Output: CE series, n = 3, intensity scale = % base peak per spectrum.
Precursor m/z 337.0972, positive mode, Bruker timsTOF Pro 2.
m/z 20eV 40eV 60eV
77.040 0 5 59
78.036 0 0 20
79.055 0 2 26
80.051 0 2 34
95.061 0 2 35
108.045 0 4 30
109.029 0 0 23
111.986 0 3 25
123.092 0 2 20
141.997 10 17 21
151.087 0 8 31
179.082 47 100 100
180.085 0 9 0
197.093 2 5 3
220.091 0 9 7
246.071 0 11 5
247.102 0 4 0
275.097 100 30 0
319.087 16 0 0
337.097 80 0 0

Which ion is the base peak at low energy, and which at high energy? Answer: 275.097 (C13H15N4OS+) and 179.082 (C9H11N2O2+), respectively.
adduct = [M+H]+
formula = C14H16N4O4S
smiles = CCc1n[nH]c(=O)c(C(=O)NCc2nc(C(=O)O)cs2)c1CC
name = 2-{[(5,6-diethyl-3-oxo-2,3-dihydropyridazin-4-yl)formamido]methyl}-1,3-thiazole-4-carboxylic acid
